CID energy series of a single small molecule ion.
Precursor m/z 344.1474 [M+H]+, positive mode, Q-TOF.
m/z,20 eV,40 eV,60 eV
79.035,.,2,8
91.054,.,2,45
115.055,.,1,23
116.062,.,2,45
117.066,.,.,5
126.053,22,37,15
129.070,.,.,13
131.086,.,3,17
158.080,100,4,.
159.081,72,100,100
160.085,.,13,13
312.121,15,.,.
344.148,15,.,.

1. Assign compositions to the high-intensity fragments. 312.121 C16H17F3NO2+; 158.080 C5H11F3NO+; 129.070 C10H9+; 126.053 C4H7F3N+; 116.062 C9H8+; 115.055 C9H7+
2. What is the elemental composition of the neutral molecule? C17H20F3NO3
3. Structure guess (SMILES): COCC(C)(NC(=O)Cc1coc2cc(C)c(C)cc12)C(F)(F)F
